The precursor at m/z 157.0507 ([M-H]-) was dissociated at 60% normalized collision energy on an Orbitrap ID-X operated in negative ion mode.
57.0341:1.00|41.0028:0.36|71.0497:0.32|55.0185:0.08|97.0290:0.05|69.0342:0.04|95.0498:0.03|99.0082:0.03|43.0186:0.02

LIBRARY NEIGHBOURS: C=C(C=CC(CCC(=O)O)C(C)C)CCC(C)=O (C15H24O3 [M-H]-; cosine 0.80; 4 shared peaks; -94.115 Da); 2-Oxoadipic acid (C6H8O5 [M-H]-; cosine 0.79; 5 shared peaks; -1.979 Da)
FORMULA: C7H10O4
FRAGMENTS: 71.0497 C4H7O-, 57.0341 C3H5O-, 41.0028 C2HO-
CLASS: Medium-chain keto acids and derivatives
SMILES: CC(=O)CC(=O)CCC(=O)O
NAME: 4,6-DIOXOHEPTANOIC ACID
